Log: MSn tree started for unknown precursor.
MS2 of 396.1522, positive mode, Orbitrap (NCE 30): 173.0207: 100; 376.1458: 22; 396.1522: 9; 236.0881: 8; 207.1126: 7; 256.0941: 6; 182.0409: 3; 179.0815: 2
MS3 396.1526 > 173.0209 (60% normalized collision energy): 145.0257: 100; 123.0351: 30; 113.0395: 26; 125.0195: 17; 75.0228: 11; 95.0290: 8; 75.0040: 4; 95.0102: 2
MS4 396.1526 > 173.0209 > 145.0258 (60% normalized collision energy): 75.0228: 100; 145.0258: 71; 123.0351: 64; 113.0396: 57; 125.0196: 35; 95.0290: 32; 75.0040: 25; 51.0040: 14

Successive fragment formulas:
C19H21F3N3O3+ -(C11H17N3O2)-> C8H4F3O+ -(CO)-> C7H4F3+
- Selected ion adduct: [M+H]+
- Which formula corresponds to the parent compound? C19H20F3N3O3
- Candidate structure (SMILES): O=C(c1ccccc1C(F)(F)F)N1CCC(N2CC(=O)N(C3CC3)C2=O)CC1
